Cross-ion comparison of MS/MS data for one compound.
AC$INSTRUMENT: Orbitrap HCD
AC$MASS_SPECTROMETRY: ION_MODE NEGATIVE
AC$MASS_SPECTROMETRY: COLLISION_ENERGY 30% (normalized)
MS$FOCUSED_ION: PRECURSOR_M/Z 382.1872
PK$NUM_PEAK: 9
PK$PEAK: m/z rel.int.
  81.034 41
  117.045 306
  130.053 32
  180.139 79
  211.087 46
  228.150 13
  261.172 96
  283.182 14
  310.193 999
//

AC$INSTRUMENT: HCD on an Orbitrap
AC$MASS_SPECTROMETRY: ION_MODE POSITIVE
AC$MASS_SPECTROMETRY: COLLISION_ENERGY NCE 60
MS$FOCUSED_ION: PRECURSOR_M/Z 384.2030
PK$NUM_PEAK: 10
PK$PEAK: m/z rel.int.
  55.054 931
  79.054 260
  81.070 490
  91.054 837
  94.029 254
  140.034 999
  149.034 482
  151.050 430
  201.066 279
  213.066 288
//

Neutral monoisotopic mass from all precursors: 383.1945 from 382.1872 as [M-H]-, 383.1957 from 384.2030 as [M+H]+.
Deduce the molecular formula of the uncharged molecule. C20H25N5O3
Annotate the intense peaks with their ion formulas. from the [M-H]- precursor, 261.172 C14H21N4O-, 180.139 C11H18NO-, 117.045 C7H5N2-, 81.034 C5H5O-
Record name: 5-{4-[2-cyclopropyl-3-(3-methylpiperidin-1-yl)-3-oxopropyl]-1H-1,2,3-triazol-1-yl}pyridine-3-carboxylic acid
Any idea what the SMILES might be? CC1CCCN(C(=O)C(Cc2cn(-c3cncc(C(=O)O)c3)nn2)C2CC2)C1
